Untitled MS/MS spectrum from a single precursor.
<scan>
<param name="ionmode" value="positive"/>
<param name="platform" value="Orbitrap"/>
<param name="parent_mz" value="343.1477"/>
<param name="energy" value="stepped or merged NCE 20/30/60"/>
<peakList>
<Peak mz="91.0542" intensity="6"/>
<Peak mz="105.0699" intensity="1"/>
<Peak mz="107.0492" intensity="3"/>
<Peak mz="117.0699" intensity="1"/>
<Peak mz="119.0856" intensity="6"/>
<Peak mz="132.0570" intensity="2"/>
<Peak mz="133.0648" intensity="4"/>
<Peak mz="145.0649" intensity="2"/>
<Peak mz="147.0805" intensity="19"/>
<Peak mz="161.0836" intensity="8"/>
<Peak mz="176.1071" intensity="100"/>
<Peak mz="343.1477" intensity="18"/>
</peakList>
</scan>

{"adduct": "[M+H]+", "precursor_ion": "C19H23N2O2S+", "diagnostic_ions": "107.0492 = hydroxybenzyl; 91.0542 = benzyl/tropylium", "formula": "C19H22N2O2S", "smiles": "CSc1cccc(NC(=O)CN2CCc3ccc(O)cc3CC2)c1"}
